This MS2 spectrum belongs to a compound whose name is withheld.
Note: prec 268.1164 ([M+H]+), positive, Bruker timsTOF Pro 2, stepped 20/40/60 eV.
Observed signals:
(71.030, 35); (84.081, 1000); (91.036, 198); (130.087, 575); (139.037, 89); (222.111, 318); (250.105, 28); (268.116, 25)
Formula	C11H16F3NO3
Groups	carboxylic acid, amide, piperidine, trifluoromethyl
Smiles	CC(CC(=O)N1CCCCC1C(=O)O)C(F)(F)F
